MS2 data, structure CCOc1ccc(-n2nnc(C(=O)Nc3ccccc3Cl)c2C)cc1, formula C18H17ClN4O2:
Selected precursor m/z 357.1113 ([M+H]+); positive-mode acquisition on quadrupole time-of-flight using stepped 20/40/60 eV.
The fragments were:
big peaks, > 30 %: [174.055	202.087	146.061	230.093 [C12H12N3O2+]]
mid-size peaks, 5–30 %: [118.065	162.092	117.058	91.055 [C7H7+]	145.053	173.048	357.112 [C18H18ClN4O2+]	134.060]
CCS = 187.7
